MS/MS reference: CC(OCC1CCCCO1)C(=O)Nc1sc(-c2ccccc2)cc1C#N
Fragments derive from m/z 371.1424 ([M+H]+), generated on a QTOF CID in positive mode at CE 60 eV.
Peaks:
large [over 30%]: 79.0549 [C6H7+] 81.0705 [C6H9+] 155.0608
medium [5 to 30%]: 77.0393 [C6H5+] 99.0806 [C6H11O+] 115.0544 120.9858 [C5HN2S+] 140.0498 167.0734 168.0696 172.0220 [C10H6NS+] 194.0843 199.0326 [C11H7N2S+] 200.0488 201.0494 [C11H9N2S+] 227.0643 [C13H11N2S+]
Ion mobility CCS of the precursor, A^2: 192.0
